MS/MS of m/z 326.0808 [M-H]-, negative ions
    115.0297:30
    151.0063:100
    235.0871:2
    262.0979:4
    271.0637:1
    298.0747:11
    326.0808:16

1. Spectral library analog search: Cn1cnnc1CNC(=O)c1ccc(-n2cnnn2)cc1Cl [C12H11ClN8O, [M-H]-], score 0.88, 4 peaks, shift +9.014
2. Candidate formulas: C16H14ClN5O (-1.9 ppm), C17H9N7O (+3.7 ppm), C13H23ClFNOS2 (-3.9 ppm), C12H15FN5O3P (-4.8 ppm); 35 CHNOPSFCl formulas within 5 ppm
3. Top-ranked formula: C16H14ClN5O
4. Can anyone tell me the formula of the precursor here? C16H13ClN5O-
5. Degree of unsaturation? 12
6. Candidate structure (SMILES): c1cc(-n2cnnn2)cc(Cl)c1C(=O)Nc1cc(C)cc(C)c1
7. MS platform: Orbitrap ID-X
8. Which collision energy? NCE 20
